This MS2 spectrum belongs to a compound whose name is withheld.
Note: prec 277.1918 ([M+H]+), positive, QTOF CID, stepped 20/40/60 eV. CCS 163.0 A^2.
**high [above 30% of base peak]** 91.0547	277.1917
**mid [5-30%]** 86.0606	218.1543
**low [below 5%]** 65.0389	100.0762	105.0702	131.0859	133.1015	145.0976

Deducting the [M+H]+ adduct from the precursor gives 277.1918 - 1.0073 = 276.1845 Da.
Candidates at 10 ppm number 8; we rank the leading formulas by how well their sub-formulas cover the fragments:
C16H24N2O2 +2.7 ppm, 100%
C9H21FN8O +8.3 ppm, 35%
C11H25ClN6 +5.8 ppm, 20%
The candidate C16H24N2O2 wins on explained fragment intensity; error +2.7 ppm, RDBE 6.
How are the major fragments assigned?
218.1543 C14H20NO+, loss of C2H5NO
145.0976 C6H13N2O2+, loss of C10H12
100.0762 C5H10NO+, loss of C11H15NO; methylene-morpholinium
91.0547 C7H7+, loss of C9H18N2O2; benzyl/tropylium
86.0606 C4H8NO+, loss of C12H17NO
Identified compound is N-methyl-4-(4-phenylbutyl)morpholine-2-carboxamide; C16H24N2O2; CNC(=O)C1CN(CCCCc2ccccc2)CCO1
